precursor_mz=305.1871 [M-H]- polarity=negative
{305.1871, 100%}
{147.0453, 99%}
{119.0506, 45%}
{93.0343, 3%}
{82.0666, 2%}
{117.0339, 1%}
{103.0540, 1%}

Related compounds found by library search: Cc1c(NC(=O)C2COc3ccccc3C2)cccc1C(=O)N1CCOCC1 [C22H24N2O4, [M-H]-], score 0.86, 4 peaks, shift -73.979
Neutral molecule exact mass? 306.1943
Formula: C17H26N2O3
Anyone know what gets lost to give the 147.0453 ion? C8H18N2O
Structural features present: amide, phenol, alcohol, tertiary amine, benzene ring, piperazine
Candidate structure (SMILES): CC1CN(C(=O)CCc2ccccc2O)CC(C)N1CCO
Instrument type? Bruker timsTOF Pro 2
Collision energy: 20/40/60 eV combined
Collision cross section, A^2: 169.1
